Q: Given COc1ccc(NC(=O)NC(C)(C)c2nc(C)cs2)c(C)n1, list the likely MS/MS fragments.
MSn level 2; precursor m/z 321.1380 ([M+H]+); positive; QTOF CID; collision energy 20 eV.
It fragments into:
m/z | 139.0870 | 140.0535 | 157.0798 | 165.0665 | 182.0930 | 183.0593
relative abundance | 3 | 100 | 10 | 51 | 5 | 3
Ion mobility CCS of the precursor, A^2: 176.5
